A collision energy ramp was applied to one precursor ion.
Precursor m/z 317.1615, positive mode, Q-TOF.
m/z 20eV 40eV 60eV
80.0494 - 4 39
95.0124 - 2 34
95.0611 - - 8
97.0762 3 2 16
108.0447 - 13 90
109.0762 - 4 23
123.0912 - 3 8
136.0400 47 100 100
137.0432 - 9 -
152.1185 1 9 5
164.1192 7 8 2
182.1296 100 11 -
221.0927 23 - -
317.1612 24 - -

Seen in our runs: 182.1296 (C9H16N3O+) tops the low-energy scan, 136.0400 (C7H6NO2+) tops the high-energy scan.
Determine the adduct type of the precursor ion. [M+H]+
Annotate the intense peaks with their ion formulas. 221.0927 C11H13N2O3+, 182.1296 C9H16N3O+, 136.0400 C7H6NO2+, 109.0762 C6H9N2+, 108.0447 C6H6NO+, 97.0762 C5H9N2+, 95.0124 C5H3O2+, 80.0494 C5H6N+
Which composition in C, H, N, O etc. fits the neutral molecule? C16H20N4O3
Compound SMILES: Cc1nc(O)ccc1C(=O)NC1CCOC1c1cn(C)nc1C
